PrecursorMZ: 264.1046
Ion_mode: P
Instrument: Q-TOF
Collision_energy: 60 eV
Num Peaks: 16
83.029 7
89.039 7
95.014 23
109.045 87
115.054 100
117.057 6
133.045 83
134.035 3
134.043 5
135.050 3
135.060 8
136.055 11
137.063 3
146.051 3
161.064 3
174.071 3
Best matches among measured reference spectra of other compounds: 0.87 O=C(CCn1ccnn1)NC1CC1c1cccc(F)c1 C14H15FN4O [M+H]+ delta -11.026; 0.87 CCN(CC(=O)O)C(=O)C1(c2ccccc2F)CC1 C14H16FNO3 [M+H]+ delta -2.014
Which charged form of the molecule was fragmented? [M+H]+
What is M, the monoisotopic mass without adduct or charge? 263.0958
Neutral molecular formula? C14H14FNO3
Present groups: carboxylic acid; amide; benzene ring; aryl fluoride
Which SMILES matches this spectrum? O=C(O)C1(C(=O)NC2CC2c2cccc(F)c2)CC1
